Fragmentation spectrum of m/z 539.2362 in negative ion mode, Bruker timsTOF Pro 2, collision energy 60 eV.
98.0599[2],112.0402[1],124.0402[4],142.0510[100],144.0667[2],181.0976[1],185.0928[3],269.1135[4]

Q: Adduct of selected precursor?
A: [2M-H]-
Q: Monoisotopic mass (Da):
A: 270.1216
Q: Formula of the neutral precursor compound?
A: C12H18N2O5
Q: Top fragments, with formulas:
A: 269.1135 C12H17N2O5-; 185.0928 C8H13N2O3-; 142.0510 C6H8NO3-; 124.0402 C6H6NO2-
Q: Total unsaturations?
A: 5
Q: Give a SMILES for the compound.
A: CN1CC(C(=O)N2CCOC(CC(=O)O)C2)CC1=O
